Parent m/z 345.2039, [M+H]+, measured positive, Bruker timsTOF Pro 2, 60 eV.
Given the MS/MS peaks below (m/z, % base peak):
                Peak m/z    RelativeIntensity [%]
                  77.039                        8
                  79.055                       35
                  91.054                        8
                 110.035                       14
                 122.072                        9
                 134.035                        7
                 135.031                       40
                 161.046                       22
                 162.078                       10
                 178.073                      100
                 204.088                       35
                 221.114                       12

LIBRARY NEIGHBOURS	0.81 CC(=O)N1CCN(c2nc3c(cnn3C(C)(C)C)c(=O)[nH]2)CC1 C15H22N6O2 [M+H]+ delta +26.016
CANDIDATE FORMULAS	C19H27F3O2 (+0.9 ppm), C17H24N6O2 (+1.6 ppm), C22H26F2O (+4.2 ppm), C18H29FO5 (-9.5 ppm); 38 CHNOPSFCl formulas within 10 ppm
FORMULA	C17H24N6O2
FRAGMENTS	204.088 C9H10N5O+; 178.073 C7H8N5O+; 161.046 C7H5N4O+; 135.031 C5H3N4O+; 79.055 C6H7+
SMILES	O=C(CCC1CCCC1)N1CCN(c2nc(=O)c3cn[nH]c3[nH]2)CC1
